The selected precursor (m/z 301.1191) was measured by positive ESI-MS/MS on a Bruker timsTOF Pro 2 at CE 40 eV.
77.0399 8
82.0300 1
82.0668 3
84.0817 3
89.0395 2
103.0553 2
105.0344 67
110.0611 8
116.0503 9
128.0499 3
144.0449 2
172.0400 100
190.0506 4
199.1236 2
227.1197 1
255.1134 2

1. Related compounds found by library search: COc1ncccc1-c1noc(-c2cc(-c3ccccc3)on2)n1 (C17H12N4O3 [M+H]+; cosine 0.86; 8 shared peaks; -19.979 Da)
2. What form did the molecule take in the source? [M+H]+
3. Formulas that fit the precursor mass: C9H22ClN4O3P (+0.1 ppm), C16H16N2O4 (+2.7 ppm), C15H21ClO4 (-3.4 ppm), C12H20F3O3P (+5.4 ppm), C11H17ClN6O2 (+5.6 ppm); 41 CHNOPSFCl formulas within 10 ppm
4. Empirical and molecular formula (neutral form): C16H16N2O4
5. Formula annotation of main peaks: 190.0506 C10H8NO3+, 172.0400 C10H6NO2+, 116.0503 C8H6N+, 110.0611 C6H8NO+, 84.0817 C5H10N+, 82.0668 C5H8N+, 77.0399 C6H5+
6. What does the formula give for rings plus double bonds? 10
7. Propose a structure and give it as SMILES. O=C(O)C1CCCCN1C(=O)c1cc(-c2ccccc2)on1
8. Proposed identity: (2R)-1-(5-phenyl-1,2-oxazole-3-carbonyl)piperidine-2-carboxylic acid
